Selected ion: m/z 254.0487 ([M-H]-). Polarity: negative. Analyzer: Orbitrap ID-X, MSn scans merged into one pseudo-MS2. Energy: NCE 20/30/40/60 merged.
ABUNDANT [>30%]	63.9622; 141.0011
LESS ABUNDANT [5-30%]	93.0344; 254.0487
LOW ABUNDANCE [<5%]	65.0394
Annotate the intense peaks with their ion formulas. 141.0011 C6H5O2S-; 63.9622 O2S-
Anyone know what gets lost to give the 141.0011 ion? C5H7NO2
Formula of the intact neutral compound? C11H13NO4S
Total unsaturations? 6
SMILES: O=C(O)C1CCCN1S(=O)(=O)c1ccccc1
Name: (2R)-1-(benzenesulfonyl)pyrrolidine-2-carboxylic acid
